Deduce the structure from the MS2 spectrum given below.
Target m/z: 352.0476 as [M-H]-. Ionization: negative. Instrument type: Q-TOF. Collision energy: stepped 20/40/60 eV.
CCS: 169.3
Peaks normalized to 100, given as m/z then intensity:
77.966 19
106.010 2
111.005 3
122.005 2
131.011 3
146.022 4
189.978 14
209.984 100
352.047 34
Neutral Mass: 353.0545
Precursor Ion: C13H13F3NO5S-
Formula: C13H14F3NO5S
Groups: carboxylic acid; sulfonamide; benzene ring; aryl fluoride
Smiles: O=C(O)C1(CNS(=O)(=O)c2cc(F)c(F)cc2F)CCOCC1
